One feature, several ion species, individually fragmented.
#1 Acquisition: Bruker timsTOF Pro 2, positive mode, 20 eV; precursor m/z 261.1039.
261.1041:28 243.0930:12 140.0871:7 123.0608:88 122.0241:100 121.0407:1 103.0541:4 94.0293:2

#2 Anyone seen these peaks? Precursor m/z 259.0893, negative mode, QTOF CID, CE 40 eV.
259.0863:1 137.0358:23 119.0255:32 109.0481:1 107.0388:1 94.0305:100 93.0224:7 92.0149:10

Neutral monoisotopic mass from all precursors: 260.0966 from 261.1039 as [M+H]+, 260.0966 from 259.0893 as [M-H]-.
State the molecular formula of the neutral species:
C14H13FN2O2
What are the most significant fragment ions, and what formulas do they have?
from the [M-H]- precursor, 137.0358 C6H5N2O2-; 119.0255 C6H3N2O-; 93.0224 C5H3NO-
Proper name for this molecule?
N-[2-(4-fluorophenyl)ethyl]-2-hydroxypyridine-3-carboxamide
Canonical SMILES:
O=C(NCCc1ccc(F)cc1)c1cccnc1O
